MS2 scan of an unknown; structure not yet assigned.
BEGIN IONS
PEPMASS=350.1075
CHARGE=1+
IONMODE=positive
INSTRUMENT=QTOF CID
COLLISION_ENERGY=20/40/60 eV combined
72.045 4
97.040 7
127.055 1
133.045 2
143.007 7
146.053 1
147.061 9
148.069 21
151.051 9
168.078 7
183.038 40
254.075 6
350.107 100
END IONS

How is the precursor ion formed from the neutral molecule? [M+H]+
State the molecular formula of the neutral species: C17H17ClFN3O2
Predicted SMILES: O=C(CCn1cnccc1=O)NC1CCCc2c(F)cc(Cl)cc21
